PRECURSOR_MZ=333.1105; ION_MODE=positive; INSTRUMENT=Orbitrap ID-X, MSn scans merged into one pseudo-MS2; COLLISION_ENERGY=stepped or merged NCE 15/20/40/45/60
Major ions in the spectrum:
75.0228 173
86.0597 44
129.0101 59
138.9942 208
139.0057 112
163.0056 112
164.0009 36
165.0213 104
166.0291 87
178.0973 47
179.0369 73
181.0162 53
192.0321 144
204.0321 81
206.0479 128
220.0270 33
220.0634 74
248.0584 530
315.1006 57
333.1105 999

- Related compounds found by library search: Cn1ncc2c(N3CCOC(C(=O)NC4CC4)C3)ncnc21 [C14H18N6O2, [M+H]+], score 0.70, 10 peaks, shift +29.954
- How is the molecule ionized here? [M+H]+
- Formulas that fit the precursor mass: C13H21Cl2F3N2 (-0.5 ppm), C16H17ClN4O2 (-2.3 ppm), C12H23F2O4PS (+2.9 ppm); 43 CHNOPSFCl formulas within 5 ppm
- Elemental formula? C16H17ClN4O2
- Identify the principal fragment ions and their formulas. 248.0584 C12H11ClN3O+, 206.0479 C10H9ClN3+, 192.0321 C9H7ClN3+, 165.0213 C8H6ClN2+, 163.0056 C8H4ClN2+
- Key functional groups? amide, benzene ring, morpholine, aryl chloride
- Suggested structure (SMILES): C1CC1NC(=O)C1CN(c2cnc3cc(Cl)ccc3n2)CCO1
